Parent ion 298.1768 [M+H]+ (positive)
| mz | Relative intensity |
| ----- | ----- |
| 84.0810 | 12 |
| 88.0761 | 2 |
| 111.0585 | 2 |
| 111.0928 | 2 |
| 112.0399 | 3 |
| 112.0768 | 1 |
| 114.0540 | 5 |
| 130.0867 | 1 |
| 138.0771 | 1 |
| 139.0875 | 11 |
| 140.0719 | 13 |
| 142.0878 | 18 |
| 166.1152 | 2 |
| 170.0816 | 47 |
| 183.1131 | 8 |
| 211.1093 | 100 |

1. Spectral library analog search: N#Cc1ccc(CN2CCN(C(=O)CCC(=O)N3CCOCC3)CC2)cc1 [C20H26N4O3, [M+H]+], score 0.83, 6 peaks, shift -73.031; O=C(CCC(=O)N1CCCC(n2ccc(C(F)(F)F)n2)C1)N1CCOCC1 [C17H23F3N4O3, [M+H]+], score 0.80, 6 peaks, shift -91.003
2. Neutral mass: 297.1689
3. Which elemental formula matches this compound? C14H23N3O4
4. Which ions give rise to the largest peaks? 211.1093 C10H15N2O3+; 170.0816 C8H12NO3+; 142.0878 C7H12NO2+; 140.0719 C7H10NO2+; 84.0810 C5H10N+
5. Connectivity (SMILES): C1CN(C(=O)CCC(=O)N2CCCNC(=O)C2C)CCO1
6. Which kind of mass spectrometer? Bruker timsTOF Pro 2
7. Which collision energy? 40 eV
8. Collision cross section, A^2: 170.7
